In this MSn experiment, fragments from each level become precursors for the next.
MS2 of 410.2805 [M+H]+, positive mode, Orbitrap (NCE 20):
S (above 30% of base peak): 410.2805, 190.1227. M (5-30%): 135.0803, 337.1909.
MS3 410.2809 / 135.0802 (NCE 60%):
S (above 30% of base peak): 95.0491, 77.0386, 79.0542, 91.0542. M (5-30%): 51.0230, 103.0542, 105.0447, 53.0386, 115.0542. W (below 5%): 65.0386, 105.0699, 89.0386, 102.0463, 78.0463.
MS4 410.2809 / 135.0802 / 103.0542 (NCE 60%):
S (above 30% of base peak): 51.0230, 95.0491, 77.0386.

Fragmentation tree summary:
C25H36N3O2+, minus C16H25N3O gives C9H11O+, minus CH4O gives C8H7+
From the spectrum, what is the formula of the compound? C25H35N3O2. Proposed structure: c1(CN(CC)CC)ccc(C(=O)N(CCc2ccccc2OC)C2CCNC2)cc1.
